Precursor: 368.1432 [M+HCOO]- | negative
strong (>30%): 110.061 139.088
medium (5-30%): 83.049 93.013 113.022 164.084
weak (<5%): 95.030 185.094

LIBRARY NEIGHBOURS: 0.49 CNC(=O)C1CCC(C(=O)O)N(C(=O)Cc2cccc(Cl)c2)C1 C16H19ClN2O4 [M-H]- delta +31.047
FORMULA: C16H19F2N3O2
FRAGMENTS: 139.088 C7H11N2O-, 113.022 C6H3F2-, 110.061 C6H8NO-
SMILES: CC(NC(=O)N1CC(NC(=O)C2CC2)C1)c1cccc(F)c1F
INSTRUMENT: Bruker timsTOF Pro 2
COLLISION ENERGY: 40 eV
CCS: 185.4
